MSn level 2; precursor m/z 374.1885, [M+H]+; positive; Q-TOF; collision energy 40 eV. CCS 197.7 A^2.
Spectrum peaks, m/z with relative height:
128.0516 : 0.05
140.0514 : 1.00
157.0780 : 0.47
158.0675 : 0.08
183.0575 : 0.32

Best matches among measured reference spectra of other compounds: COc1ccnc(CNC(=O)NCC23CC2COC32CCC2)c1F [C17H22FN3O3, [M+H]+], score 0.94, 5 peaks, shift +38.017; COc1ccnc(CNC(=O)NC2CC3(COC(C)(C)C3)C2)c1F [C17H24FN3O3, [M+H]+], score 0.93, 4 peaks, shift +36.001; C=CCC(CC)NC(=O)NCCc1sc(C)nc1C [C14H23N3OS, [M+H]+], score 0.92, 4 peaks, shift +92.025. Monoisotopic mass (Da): 373.1802. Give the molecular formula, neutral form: C20H24FN3O3. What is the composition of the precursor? C20H25FN3O3+. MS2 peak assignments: 183.0575 C8H8FN2O2+; 157.0780 C7H10FN2O+; 140.0514 C7H7FNO+; 128.0516 C6H7FNO+. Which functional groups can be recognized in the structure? methoxy; urea; benzene ring; pyridine; aryl fluoride. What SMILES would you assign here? COc1ccnc(CNC(=O)NC2CC(Oc3ccccc3)C2(C)C)c1F.
